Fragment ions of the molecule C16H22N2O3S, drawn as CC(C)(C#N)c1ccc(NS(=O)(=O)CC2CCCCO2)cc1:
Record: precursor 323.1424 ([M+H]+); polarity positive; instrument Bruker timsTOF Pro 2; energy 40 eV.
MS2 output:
- tall (> 30 %): 81.070 / 132.081 / 145.077
- medium (5–30 %): 79.054 / 133.089 / 134.096 / 159.092 / 160.100 / 180.049 / 192.036 / 207.059 / 296.132
CCS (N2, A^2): 180.2
